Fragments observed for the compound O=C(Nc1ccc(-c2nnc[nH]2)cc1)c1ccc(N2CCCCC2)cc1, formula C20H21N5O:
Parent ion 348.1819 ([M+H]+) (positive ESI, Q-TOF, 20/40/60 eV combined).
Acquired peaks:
strong (>30%): 348.183 [C20H22N5O+] 188.107 [C12H14NO+]
medium (5-30%): 160.112 [C11H14N+] 132.081 [C9H10N+]
weak (<5%): 162.128 [C11H16N+] 145.088 [C10H11N+] 118.065 [C8H8N+] 117.058 [C8H7N+] 104.050 [C7H6N+] 92.050 [C6H6N+] 91.055
Ion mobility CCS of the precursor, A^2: 193.3
